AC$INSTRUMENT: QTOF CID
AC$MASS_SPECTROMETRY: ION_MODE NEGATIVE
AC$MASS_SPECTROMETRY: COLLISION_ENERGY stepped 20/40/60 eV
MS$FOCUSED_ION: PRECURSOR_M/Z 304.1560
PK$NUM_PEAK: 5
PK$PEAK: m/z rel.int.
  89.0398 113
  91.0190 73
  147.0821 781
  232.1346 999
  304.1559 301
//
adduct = [M-H]-
candidate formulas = C17H23NO4 (+1.9 ppm), C11H24N5O3P (+5.2 ppm), C17H24ClN3 (-8.5 ppm); 18 CHNOPSFCl formulas within 10 ppm
formula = C17H23NO4
smiles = CC(C)N(CCC(=O)O)C(=O)c1cccc2c1OC(C)(C)C2
